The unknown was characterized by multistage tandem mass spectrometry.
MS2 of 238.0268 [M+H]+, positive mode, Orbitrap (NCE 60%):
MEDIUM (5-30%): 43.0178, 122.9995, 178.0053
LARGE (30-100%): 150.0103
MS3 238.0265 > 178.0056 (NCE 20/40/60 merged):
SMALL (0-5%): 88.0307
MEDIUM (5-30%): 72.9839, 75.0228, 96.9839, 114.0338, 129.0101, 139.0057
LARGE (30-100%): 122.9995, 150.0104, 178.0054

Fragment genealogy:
C11H9ClNO3+ -(C2H4O2)-> C9H5ClNO+
1. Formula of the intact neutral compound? C11H8ClNO3
2. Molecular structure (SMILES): Cc1oc(-c2ccc(Cl)cc2)nc1C(=O)O
